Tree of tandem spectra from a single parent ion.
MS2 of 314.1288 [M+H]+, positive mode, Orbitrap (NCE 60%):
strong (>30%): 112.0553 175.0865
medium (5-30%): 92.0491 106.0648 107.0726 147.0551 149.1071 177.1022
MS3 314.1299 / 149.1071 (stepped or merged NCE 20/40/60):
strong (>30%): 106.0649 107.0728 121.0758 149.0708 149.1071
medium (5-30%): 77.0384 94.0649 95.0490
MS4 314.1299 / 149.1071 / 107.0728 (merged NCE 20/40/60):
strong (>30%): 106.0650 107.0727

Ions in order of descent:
C17H17FN3O2+, minus C8H4FNO2 gives C9H13N2+, minus C2H4N gives C7H9N+
1. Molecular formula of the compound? C17H16FN3O2
2. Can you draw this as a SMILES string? CCN1C(=O)Cc2cc(NC(=O)Nc3ccc(F)cc3)ccc21
